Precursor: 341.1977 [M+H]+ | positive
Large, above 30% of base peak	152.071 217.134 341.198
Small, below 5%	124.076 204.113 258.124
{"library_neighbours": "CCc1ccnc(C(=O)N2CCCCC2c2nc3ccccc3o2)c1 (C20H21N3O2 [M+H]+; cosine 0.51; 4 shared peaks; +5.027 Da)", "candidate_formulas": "C13H30Cl2N6 (-1.4 ppm), C19H24N4O2 (+1.5 ppm), C15H29FO7 (+2.0 ppm), C16H28ClF3N2 (+3.3 ppm), C14H25ClN8 (+4.0 ppm); 18 CHNOPSFCl formulas within 5 ppm", "formula": "C19H24N4O2", "fragments": "217.134 C13H17N2O+", "smiles": "Cc1cnc(C(=O)N2CCCCC2c2nnc(C3CCC3)o2)c(C)c1", "instrument": "Orbitrap ID-X", "collision_energy": "NCE 20%"}
